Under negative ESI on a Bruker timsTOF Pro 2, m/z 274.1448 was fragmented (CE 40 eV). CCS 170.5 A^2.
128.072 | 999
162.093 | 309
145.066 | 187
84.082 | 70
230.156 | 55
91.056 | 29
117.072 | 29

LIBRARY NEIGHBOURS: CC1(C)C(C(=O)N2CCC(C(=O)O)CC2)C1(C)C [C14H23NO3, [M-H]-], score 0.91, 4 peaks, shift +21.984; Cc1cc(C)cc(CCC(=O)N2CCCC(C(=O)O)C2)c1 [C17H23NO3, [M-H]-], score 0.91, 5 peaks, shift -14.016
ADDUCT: [M-H]-
FORMULA: C16H21NO3
FRAGMENTS: 162.093 C10H12NO-, 145.066 C10H9O-, 128.072 C6H10NO2-
SMILES: CC(Cc1ccccc1)C(=O)NC(C)(C(=O)O)C1CC1
